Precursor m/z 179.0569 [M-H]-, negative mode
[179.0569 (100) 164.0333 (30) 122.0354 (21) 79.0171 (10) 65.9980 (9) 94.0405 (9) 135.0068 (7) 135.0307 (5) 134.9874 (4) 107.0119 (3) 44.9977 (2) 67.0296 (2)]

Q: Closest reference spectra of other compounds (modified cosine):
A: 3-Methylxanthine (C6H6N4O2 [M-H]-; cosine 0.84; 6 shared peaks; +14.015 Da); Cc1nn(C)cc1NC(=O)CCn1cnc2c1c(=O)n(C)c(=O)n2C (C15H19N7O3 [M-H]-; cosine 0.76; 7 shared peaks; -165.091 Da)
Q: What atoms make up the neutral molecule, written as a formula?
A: C7H8N4O2
Q: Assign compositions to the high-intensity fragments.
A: 164.0333 C6H4N4O2-, 135.0307 C5H3N4O-, 135.0068 C5HN3O2-
Q: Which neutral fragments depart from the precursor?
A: CH3 (a methyl radical) to 164.0333
Q: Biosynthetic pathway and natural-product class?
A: Alkaloids / Pseudoalkaloids / Purine alkaloids
Q: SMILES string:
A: Cn1c(=O)c2[nH]cnc2n(C)c1=O
Q: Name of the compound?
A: theophylline
Q: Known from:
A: Paullinia cupana, Ilex paraguariensis, Theobroma cacao, Camellia sinensis and others
Q: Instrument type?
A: Orbitrap ID-X
Q: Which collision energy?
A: NCE 20/45/60 merged
